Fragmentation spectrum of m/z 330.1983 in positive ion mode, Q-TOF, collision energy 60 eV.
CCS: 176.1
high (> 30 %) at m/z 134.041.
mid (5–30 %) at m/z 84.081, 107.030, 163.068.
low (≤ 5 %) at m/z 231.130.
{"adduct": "[M+H]+", "formula": "C19H24FN3O", "smiles": "C1CCC(=O)N(CC2CCN(Cc3ccc(F)cc3C#N)CC2)C1"}
